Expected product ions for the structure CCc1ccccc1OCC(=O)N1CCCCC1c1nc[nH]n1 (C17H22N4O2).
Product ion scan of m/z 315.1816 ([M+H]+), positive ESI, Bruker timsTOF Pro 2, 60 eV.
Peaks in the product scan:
m/z 77.0394/66 "C6H5+" | 79.0552/57 "C6H7+" | 84.0816/69 "C5H10N+" | 96.0563/36 "C4H6N3+" | 103.0549/64 "C8H7+" | 105.0707/100 "C8H9+" | 123.0676/40 "C5H7N4+" | 136.0877/43 "C7H10N3+".
